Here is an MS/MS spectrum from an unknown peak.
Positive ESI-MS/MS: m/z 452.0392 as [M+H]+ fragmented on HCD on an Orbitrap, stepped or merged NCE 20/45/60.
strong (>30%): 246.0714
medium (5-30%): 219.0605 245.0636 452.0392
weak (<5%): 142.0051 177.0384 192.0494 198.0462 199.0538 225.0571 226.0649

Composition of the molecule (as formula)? C18H12ClF2N5O3S
Give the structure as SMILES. COc1ncc(Cl)cc1S(=O)(=O)Nc1ccc(F)c(C#Cc2cnc(N)nc2)c1F
Name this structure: GCN2iB
